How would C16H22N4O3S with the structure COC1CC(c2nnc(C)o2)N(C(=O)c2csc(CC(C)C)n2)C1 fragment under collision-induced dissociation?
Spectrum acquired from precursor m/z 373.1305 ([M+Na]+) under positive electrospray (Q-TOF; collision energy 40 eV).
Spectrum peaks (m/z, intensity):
(168.048 : 100)
(373.127 : 22)
(211.085 : 13)
(170.042 : 5)
(170.049 : 5)
(135.076 : 4)
(170.045 : 4)
(316.109 : 4)
Ion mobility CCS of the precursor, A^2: 192.3
